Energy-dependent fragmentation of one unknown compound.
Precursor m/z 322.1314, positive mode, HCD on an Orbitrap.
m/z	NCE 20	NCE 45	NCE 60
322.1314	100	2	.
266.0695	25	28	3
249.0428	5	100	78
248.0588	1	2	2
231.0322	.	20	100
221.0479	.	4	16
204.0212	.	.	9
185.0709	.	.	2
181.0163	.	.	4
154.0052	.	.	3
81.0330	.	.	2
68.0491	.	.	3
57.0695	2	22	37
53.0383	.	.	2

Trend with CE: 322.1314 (C16H21ClN3O2+) dominant early, 231.0322 (C12H8ClN2O+) dominant late.
{"adduct": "[M+H]+", "formula": "C16H20ClN3O2", "smiles": "C1C(C(=O)NC(C)(C)C)CCN1c1nc2ccc(Cl)cc2o1", "name": "N-tert-butyl-1-(6-chloro-1,3-benzoxazol-2-yl)pyrrolidine-3-carboxamide"}
